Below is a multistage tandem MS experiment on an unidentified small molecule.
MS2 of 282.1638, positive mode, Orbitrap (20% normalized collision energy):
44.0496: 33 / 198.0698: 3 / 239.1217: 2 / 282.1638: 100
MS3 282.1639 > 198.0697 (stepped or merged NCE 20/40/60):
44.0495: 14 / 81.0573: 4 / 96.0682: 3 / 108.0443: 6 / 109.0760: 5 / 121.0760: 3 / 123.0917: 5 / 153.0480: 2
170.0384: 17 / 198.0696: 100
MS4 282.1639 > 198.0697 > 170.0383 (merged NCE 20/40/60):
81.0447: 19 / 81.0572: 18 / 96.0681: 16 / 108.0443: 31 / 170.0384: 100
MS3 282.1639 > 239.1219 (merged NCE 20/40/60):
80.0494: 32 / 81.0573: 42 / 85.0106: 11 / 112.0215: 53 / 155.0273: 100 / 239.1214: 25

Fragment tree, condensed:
C14H24N3OS+ -(C6H12)-> C8H12N3OS+ -(C2H4)-> C6H8N3OS+
C14H24N3OS+ -(C2H5N)-> C12H19N2OS+
adduct: [M+H]+
formula: C14H23N3OS
name: Xanomeline
smiles: CCCCCCOc1nsnc1C1=CCCN(C)C1
